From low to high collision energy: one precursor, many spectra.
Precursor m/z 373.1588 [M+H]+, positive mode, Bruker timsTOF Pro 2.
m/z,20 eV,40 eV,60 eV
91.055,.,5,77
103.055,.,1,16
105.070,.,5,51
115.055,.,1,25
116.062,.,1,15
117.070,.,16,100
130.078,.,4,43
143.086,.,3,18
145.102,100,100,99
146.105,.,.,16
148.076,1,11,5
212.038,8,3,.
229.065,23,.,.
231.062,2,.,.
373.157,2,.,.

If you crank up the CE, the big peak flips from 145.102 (C11H13+) to 117.070 (C9H9+).
Fragments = 148.076 C9H10NO+; 145.102 C11H13+; 143.086 C11H11+; 130.078 C10H10+; 117.070 C9H9+; 116.062 C9H8+; 115.055 C9H7+; 105.070 C8H9+
Formula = C20H24N2O3S
Smiles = Cc1cc(S(N)(=O)=O)cc(C(=O)NC2CC(C)(C)c3ccccc32)c1C
